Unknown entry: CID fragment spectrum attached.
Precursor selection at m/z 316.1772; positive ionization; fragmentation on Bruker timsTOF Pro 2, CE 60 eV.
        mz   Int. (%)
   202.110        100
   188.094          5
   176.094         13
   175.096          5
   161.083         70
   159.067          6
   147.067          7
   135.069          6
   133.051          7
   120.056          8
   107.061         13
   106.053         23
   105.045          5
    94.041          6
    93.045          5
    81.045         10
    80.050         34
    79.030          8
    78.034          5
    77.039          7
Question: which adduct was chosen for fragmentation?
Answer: [M+H]+
Question: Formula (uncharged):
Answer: C16H21N5O2
Question: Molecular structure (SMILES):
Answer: OC1CC(Nc2ccc3nnc(C4CC4)n3n2)C12CCOCC2
